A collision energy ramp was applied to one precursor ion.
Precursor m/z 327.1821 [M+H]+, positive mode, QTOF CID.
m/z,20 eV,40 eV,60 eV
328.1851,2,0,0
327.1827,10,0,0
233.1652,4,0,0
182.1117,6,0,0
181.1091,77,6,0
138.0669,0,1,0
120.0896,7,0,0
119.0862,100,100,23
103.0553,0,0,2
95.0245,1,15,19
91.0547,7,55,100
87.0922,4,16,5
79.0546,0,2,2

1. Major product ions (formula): 181.1091 C8H13N4O+, 119.0862 C9H11+, 95.0245 C4H3N2O+, 87.0922 C4H11N2+
2. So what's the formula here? C18H22N4O2
3. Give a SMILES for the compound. CC(C)(C(=O)N1CCN(C(=O)c2cn[nH]c2)CC1)c1ccccc1
4. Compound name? 2-methyl-2-phenyl-1-[4-(1H-pyrazole-4-carbonyl)piperazin-1-yl]propan-1-one
